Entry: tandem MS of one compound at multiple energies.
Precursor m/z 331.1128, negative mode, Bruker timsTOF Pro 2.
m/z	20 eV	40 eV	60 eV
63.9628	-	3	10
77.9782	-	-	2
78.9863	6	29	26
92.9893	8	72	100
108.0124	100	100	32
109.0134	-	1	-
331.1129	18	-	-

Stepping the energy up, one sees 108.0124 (C2H6NO2S-) lose its lead to 92.9893 (CH3NO2S-).
Which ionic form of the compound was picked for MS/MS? [M-H]-. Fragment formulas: 108.0124 C2H6NO2S-, 92.9893 CH3NO2S-, 78.9863 CH3O2S-. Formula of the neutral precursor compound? C17H20N2O3S. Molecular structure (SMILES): CNS(=O)(=O)CC(=O)NCc1ccc(-c2cccc(C)c2)cc1.
